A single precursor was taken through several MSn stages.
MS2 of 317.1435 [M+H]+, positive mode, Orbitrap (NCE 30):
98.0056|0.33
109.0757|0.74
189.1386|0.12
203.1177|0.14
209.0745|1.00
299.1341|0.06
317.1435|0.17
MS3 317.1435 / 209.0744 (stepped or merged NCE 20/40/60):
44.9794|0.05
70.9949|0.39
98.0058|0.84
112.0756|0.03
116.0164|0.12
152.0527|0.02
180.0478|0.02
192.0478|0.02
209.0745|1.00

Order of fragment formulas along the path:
C16H21N4OS+, minus C6H8N2 gives C10H13N2OS+
- Formula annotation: C16H20N4OS
- SMILES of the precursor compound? Cc1cccc(NC(=O)C2CCCN(Cc3cscn3)C2)n1
